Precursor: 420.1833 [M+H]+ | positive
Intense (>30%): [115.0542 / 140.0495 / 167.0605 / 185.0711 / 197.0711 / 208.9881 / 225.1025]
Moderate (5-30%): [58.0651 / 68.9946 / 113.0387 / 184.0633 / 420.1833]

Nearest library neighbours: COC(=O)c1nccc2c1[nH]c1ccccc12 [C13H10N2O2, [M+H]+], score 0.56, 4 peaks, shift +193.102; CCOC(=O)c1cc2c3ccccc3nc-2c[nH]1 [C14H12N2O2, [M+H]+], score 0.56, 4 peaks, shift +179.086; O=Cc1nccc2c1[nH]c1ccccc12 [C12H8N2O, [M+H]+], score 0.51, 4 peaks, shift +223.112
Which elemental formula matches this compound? C25H26ClN3O
Annotation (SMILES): c12cccn1c1ccccc1n(CCCN1CCC(c3ccc(Cl)cc3)CC1)c2=O
Instrument: Orbitrap ID-X, MSn scans merged into one pseudo-MS2
Collision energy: stepped or merged NCE 20/40/45/60
